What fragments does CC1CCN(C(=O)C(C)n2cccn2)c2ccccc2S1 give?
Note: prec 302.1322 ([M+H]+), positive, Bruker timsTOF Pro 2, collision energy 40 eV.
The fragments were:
68.0501	41 <C4H6N+>
69.0453	27 <C3H5N2+>
95.0609	1000 <C5H7N2+>
130.0656	80 <C9H8N+>
131.0735	180 <C9H9N+>
136.0224	40 <C7H6NS+>
138.0379	47 <C7H8NS+>
146.0970	25 <C10H12N+>
149.0298	26 <C8H7NS+>
164.0534	230 <C9H10NS+>
172.1128	54 <C12H14N+>
180.0840	28 <C10H14NS+>
192.0484	23 <C10H10NOS+>
206.1003	63 <C12H16NS+>
CCS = 164.8
